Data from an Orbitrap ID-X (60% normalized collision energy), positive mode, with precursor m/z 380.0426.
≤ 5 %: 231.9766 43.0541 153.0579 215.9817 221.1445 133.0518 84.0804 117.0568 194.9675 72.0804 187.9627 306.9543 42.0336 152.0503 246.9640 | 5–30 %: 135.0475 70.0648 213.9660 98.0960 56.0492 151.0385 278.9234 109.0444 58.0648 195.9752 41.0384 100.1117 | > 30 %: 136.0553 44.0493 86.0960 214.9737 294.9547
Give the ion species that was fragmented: [M+H]+
Molecular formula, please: C13H19BrFN3O2S
Annotate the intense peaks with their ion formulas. 294.9547 C8H9BrFN2O2S+; 86.0960 C5H12N+; 44.0493 C2H6N+
Structure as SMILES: CCCN1CCN(c2c(F)cc(S(N)(=O)=O)cc2Br)CC1
